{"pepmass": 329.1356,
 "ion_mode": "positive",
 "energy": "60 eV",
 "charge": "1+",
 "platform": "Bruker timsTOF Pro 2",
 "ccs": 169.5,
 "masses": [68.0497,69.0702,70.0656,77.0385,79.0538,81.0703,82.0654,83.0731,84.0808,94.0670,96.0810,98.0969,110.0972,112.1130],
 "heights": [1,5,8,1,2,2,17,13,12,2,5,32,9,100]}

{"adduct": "[M+H]+", "neutral_mass": "328.1279", "precursor_ion": "C15H25N2O2S2+", "fragments": "112.1130 C7H14N+, 98.0969 C6H12N+, 84.0808 C5H10N+, 83.0731 C5H9N+, 82.0654 C5H8N+", "diagnostic_ions": "84.0808 = tetrahydropyridinium (piperidine type)", "formula": "C15H24N2O2S2", "rdbe": "5", "groups": "tertiary amine, sulfonamide, thioether, benzene ring, piperidine", "smiles": "CSc1ccccc1S(=O)(=O)N(C)CC1CCN(C)CC1"}
